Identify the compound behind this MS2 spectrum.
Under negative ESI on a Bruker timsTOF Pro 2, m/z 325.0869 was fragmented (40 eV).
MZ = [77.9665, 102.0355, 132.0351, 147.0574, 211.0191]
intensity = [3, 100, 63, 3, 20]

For [M-H]- the neutral molecule weighs 325.0869 + 1.0073 = 326.0942.
Taking C14H18N2O5S from the 75 candidates at 10 ppm (+1.6 ppm error, RDBE 7).
Explaining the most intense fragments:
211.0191 C8H7N2O3S-, loss of C6H10O2
102.0355 C7H4N-, loss of C7H13NO5S
77.9665 NO2S-, loss of C14H17NO3
Structural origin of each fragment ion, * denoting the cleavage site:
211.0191 *NS(=O)(=O)c1ccc(C#N)cc1OC
102.0355 *c1ccc(C#N)cc1*
77.9665 *NS(*)(=O)=O
The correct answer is (2S)-2-(4-cyano-2-methoxybenzenesulfonamido)-4-methylpentanoic acid, C14H18N2O5S, SMILES COc1cc(C#N)ccc1S(=O)(=O)NC(CC(C)C)C(=O)O.
